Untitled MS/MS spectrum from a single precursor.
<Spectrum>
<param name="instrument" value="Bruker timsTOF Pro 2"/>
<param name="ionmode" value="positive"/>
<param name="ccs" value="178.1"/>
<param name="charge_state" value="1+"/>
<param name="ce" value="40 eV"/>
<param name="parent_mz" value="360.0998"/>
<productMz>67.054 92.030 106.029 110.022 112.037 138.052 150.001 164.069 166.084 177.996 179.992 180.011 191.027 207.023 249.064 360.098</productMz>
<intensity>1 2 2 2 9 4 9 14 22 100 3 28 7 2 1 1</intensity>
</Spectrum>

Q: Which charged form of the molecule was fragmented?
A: [M+H]+
Q: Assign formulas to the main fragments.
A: 180.011 C8H6NO2S+, 177.996 C8H4NO2S+, 166.084 C7H11F3N+, 164.069 C7H9F3N+, 150.001 C7H4NOS+
Q: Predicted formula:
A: C15H16F3N3O2S
Q: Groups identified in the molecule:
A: amide; tertiary amine; pyrrolidine; furan; thiazole; trifluoromethyl
Q: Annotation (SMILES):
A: O=C(NCC1CCN(CC(F)(F)F)C1)c1csc(-c2ccoc2)n1
Q: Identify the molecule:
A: 2-(furan-3-yl)-N-{[1-(2,2,2-trifluoroethyl)pyrrolidin-3-yl]methyl}-1,3-thiazole-4-carboxamide
